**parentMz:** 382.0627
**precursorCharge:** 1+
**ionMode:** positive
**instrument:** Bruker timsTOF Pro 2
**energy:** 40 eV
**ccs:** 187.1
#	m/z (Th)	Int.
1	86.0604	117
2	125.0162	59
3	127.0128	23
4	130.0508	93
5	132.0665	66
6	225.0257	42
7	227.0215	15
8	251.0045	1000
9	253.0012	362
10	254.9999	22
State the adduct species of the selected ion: [M+H]+
Molecular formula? C16H16ClN3O4S
Q: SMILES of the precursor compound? c1(Cc2ccccc2Cl)cnc(NC(=O)N2CCOC(C(=O)O)C2)s1
Name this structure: 4-({5-[(2-chlorophenyl)methyl]-1,3-thiazol-2-yl}carbamoyl)morpholine-2-carboxylic acid
